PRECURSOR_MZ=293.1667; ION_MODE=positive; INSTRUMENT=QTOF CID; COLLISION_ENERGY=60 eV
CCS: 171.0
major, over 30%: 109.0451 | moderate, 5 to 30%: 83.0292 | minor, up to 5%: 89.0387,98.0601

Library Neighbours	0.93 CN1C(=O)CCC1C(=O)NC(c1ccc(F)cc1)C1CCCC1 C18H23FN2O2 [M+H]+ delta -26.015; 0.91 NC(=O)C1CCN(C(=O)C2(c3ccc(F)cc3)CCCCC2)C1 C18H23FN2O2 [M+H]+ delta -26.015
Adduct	[M+H]+
Formula	C16H21FN2O2
Fragments	109.0451 C7H6F+; 89.0387 C7H5+
Smiles	CC(C)N(Cc1ccc(F)cc1)C(=O)C1CCCC(=O)N1
